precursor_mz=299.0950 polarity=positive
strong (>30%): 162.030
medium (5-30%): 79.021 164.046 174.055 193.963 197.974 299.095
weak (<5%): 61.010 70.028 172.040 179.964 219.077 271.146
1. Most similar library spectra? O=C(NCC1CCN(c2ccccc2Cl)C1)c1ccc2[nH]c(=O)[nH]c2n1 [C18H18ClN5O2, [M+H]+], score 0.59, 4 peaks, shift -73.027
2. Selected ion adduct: [M+H]+
3. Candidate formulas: C14H18O5S (+0.8 ppm), C12H20F2O2S2 (+1.5 ppm), C7H15F5N4OS (-3.2 ppm), C15H11FN4O2 (+3.8 ppm); 24 CHNOPSFCl formulas within 5 ppm
4. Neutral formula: C15H11FN4O2
5. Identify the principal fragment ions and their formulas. 164.046 C7H6N3O2+, 162.030 C7H4N3O2+, 70.028 C3H4NO+
6. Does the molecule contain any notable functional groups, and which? amide, benzene ring, pyridine, aryl fluoride
7. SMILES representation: N1(C(=O)c2ccc3n[nH]c(=O)n3c2)CCc2cc(F)ccc21
8. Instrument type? Orbitrap ID-X
9. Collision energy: 30% (normalized)
